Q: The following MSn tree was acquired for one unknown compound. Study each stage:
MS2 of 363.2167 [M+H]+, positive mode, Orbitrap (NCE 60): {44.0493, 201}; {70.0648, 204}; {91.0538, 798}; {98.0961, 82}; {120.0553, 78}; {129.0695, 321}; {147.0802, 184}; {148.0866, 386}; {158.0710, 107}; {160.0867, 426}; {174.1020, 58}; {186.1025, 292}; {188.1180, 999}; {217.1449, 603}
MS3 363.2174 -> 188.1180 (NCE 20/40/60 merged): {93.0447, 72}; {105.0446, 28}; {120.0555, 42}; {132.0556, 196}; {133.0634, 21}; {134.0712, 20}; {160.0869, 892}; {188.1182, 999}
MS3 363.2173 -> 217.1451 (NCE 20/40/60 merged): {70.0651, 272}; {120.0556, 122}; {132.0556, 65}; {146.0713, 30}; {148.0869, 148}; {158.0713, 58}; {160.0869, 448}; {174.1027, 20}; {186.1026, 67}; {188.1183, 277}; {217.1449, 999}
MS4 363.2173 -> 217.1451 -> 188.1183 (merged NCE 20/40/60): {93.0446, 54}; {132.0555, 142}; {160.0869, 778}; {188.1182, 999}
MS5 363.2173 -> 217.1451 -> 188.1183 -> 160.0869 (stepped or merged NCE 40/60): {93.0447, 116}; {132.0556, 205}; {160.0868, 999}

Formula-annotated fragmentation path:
C22H27N4O+ -(C11H13NO)-> C11H14N3+
C22H27N4O+ -(C10H10O)-> C12H17N4+ -(CH3N)-> C11H14N3+ -(C2H4)-> C9H10N3+
{"formula": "C22H26N4O", "name": "1-(3-{3-ETHYL-3H-IMIDAZO[4,5-B]PYRIDIN-2-YL}PYRROLIDIN-1-YL)-4-PHENYLBUTAN-1-ONE", "smiles": "CCn1c(C2CCN(C(=O)CCCc3ccccc3)C2)nc2cccnc21"}
